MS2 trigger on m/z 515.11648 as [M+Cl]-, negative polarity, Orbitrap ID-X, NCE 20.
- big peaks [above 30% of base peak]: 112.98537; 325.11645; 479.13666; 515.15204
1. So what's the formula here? C24H24N4O5S
2. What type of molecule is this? Organooxygen compounds / Ethers
3. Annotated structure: COc1cc(Oc2ccnc3cc(OC)c(OC)cc23)ccc1NC(=O)NC(C)c1nccs1
